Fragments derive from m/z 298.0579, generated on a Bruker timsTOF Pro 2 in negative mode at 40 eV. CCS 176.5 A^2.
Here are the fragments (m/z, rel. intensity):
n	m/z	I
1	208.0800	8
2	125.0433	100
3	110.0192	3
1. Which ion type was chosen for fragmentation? [M-H]-
2. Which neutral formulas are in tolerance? C13H17NO3S2 (+0.6 ppm), C10H13ClF3N3O2 (+1.1 ppm), C6H14F4N3O4P (-2.1 ppm), C11H14N3O5P (-6.5 ppm); 43 CHNOPSFCl formulas within 10 ppm
3. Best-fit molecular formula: C13H17NO3S2
4. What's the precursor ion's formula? C13H16NO3S2-
5. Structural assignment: CCc1sc(C(=O)NC2(C(=O)O)CCSC2)cc1C
